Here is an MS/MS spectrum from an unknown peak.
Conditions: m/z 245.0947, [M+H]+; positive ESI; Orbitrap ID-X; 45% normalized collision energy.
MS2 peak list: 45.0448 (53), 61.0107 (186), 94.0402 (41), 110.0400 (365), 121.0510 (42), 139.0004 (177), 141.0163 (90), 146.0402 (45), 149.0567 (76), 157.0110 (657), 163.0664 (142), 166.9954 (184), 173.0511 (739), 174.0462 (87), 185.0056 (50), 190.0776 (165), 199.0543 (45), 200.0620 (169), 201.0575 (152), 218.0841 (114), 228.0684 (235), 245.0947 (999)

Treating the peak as [M+H]+ leaves a neutral of 245.0947 - 1.0073 = 244.0874 Da.
Candidates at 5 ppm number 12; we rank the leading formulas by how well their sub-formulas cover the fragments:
C11H9FN6 +0.6 ppm, 65%
C10H16N2O3S -3.0 ppm, 65%
C8H10F2N6O -4.1 ppm, 52%
C5H17ClN6OS +0.5 ppm, 47%
Result: C11H9FN6 (+0.6 ppm, RDBE 10). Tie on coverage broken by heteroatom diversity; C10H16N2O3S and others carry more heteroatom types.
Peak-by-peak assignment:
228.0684 C11H7FN5+, loss of ammonia (H3N)
149.0567 C5H5N6+, loss of C6H5F
121.0510 C5H5N4+, loss of C6H5FN2
110.0400 C6H5FN+, loss of C5H5N5
These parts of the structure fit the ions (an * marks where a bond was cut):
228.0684 *c1ncnc2n[nH]c(Nc3ccc(F)cc3)c12
149.0567 *Nc1[nH]nc2ncnc(N)c12
121.0510 *c1ncnc2n[nH]c(*)c12
110.0400 *Nc1ccc(F)cc1
Class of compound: Pyrazolopyrimidines / Pyrazolo3,4-dpyrimidines
What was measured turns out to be N(c1ccc(F)cc1)c1[nH]nc2ncnc(N)c12, i.e. C11H9FN6.
